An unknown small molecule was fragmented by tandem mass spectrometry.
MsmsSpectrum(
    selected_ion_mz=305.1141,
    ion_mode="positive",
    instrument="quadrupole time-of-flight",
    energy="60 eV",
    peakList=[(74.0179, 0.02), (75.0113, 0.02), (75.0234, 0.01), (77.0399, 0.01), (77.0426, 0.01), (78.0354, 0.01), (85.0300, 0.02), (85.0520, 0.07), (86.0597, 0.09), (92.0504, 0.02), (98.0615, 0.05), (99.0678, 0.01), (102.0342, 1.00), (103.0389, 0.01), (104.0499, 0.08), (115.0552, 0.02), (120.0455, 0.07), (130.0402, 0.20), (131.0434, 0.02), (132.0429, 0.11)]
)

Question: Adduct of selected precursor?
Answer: [M+H]+
Question: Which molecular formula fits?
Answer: C15H16N2O5
Question: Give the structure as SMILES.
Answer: N#Cc1ccc(OCC(=O)N2CCOCC2CC(=O)O)cc1
